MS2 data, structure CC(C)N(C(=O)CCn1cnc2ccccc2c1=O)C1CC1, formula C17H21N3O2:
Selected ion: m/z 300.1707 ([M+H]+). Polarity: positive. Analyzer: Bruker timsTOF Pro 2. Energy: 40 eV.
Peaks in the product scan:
- abundant: 112.076,154.123
- less abundant: 84.045,147.056,201.066
- low abundance: 84.081,100.113
Ion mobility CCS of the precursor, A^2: 172.8
